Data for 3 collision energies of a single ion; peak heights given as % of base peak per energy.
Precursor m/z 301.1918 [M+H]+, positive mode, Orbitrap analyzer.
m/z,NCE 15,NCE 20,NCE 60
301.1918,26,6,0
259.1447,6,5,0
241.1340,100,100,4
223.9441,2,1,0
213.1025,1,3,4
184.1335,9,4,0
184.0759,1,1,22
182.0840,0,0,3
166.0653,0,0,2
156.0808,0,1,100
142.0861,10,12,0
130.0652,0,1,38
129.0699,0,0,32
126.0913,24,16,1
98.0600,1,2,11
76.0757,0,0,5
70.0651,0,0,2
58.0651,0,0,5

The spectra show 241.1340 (C15H17N2O+) as the strongest signal at low energy, with 156.0808 (C11H10N+) taking its place at high energy.
Elemental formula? C18H24N2O2
Output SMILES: CC(C)OCCCN1C(=O)CCC1c1c[nH]c2ccccc12
